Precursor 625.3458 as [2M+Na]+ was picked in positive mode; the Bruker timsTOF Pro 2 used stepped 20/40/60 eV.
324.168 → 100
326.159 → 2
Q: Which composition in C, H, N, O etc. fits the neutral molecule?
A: C17H23N3O2
